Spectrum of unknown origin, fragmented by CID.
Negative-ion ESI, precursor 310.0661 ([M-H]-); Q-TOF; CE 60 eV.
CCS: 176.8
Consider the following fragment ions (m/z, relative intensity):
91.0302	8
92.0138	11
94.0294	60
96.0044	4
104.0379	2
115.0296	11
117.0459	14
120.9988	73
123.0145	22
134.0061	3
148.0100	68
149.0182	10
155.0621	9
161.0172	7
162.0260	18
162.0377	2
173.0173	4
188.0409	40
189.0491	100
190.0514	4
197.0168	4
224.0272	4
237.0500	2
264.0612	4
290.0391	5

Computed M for [M-H]-: 310.0661 + 1.0073 = 311.0734
Accurate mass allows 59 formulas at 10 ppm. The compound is C16H13N3O2S (+1.7 ppm, 12 rings plus double bonds).
Top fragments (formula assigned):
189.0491 C10H9N2S-, loss of C6H3NO2
188.0409 C10H8N2S-, loss of C6H4NO2
162.0260 C8H6N2S-, loss of C8H6NO2
148.0100 C7H4N2S-, loss of C9H8NO2
94.0294 C5H4NO-, loss of C11H8N2OS
Portions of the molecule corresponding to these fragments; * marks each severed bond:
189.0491 *Nc1ccc2nc(C3CC3)sc2c1
188.0409 *Nc1ccc2nc(C3CC3)sc2c1
148.0100 *Nc1ccc2nc(*)sc2c1
94.0294 *c1cccnc1O
These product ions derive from O=C(Nc1ccc2nc(C3CC3)sc2c1)c1cccnc1O, molecular formula C16H13N3O2S.
